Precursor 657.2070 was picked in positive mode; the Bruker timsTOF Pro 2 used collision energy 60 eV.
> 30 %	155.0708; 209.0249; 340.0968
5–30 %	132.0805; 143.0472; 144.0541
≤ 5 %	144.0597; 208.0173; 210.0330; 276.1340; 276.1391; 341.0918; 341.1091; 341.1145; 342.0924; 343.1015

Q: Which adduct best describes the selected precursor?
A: [2M+Na]+
Q: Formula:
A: C17H19NO3S
Q: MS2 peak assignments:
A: 209.0249 C8H10NaO3S+, 144.0541 C8H9NaO+, 143.0472 C8H8NaO+, 132.0805 C9H10N+
Q: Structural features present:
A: methoxy; aniline nitrogen; sulfonamide; benzene ring
Q: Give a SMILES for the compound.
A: COc1ccc(C)cc1S(=O)(=O)N1c2ccccc2CC1C
